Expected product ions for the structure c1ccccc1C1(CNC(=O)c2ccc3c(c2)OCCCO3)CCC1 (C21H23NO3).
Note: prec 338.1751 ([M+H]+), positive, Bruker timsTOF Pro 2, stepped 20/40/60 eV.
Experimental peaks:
strong (>30%): 91.055 177.055 338.176
medium (5-30%): 93.034 145.102 149.024 151.076 194.082
weak (<5%): 65.039 95.050 121.029 123.045
